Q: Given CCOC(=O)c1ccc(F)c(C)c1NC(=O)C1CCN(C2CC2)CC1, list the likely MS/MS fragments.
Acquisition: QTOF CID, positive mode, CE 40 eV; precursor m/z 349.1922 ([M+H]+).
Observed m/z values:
30-100%: m/z 152.1073 [C9H14NO+]; 124.1125 [C8H14N+]
5-30%: m/z 134.0968 [C9H12N+]; 96.0812 [C6H10N+]; 82.0658 [C5H8N+]
0-5%: m/z 80.0501; 119.0734 [C8H9N+]; 106.0659; 132.0814; 94.0655 [C6H8N+]; 84.0813 [C5H10N+]; 152.0510 [C8H7FNO+]; 122.0967 [C8H12N+]; 118.0664; 79.0548 [C6H7+]; 117.0702 [C9H9+]
